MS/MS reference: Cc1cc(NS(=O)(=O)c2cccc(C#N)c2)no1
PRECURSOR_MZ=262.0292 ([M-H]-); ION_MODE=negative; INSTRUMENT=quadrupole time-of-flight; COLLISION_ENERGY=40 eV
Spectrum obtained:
    165.9966; 9
    118.0301; 3
    102.0350; 100
CCS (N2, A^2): 155.7
